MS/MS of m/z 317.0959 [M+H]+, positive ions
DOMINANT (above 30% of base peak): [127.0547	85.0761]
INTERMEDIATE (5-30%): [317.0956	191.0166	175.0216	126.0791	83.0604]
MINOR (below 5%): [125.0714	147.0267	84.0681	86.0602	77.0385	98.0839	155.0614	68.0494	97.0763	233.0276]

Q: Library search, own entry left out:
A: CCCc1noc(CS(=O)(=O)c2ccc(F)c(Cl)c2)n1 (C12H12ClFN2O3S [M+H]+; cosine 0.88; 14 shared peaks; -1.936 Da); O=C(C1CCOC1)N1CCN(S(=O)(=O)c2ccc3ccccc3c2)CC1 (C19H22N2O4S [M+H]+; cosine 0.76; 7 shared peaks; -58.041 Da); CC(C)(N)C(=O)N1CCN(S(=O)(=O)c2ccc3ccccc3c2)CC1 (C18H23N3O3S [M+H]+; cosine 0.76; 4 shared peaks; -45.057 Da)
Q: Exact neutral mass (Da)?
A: 316.0882
Q: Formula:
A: C16H16N2O3S
Q: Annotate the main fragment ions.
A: 191.0166 C10H7O2S+, 175.0216 C10H7OS+, 147.0267 C9H7S+, 127.0547 C10H7+, 126.0791 C6H10N2O+, 125.0714 C6H9N2O+, 85.0761 C4H9N2+, 83.0604 C4H7N2+
Q: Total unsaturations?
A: 10
Q: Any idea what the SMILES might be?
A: CCCc1noc(CS(=O)(=O)c2ccc3ccccc3c2)n1
Q: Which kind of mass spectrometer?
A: Bruker timsTOF Pro 2
Q: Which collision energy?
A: 20/40/60 eV combined
Q: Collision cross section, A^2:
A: 174.1
